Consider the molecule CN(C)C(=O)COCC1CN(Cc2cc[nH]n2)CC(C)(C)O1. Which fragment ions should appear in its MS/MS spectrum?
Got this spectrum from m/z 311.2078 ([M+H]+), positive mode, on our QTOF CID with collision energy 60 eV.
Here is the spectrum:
80.050:8 81.046:100 82.066:5 84.082:37 86.060:20 87.068:5 91.055:4 93.057:5 94.066:6 95.061:5 104.071:20 107.061:7 108.081:7 128.108:5 135.092:9 146.082:4
